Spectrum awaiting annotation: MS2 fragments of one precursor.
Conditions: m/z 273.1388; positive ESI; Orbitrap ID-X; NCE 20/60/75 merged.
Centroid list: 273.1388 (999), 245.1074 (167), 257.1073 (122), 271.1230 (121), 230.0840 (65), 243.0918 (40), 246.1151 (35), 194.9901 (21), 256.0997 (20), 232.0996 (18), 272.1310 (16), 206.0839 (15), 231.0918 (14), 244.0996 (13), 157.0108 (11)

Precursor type [M+H]+; M(neutral) = 273.1388 - 1.0073 = 272.1315 Da.
Tolerance 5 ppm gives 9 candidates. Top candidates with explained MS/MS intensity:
C19H16N2 +0.6 ppm, 95%
C8H21FN4O3S -1.2 ppm, 93%
C11H17F5N2 +1.2 ppm, 95%
C9H14F2N8 +2.1 ppm, 93%
C11H20N4O2S +3.0 ppm, 68%
Parsimony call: C19H16N2 (+0.6 ppm, RDBE 13) beats C11H17F5N2, which covers the fragments equally but needs more heteroatom kinds.
Explaining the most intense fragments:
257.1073 C18H13N2+, loss of CH4
246.1151 C17H14N2+, loss of C2H3
245.1074 C17H13N2+, loss of ethylene (C2H4)
243.0918 C17H11N2+, loss of C2H6
230.0840 C16H10N2+, loss of C3H7
The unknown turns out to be Sempervirene; its formula is C19H16N2 and its SMILES is c1ccc2c3ccn4cc5c(cc4c-3nc2c1)CCCC5.
What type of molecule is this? Indoles and derivatives
Most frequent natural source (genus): Gelsemium
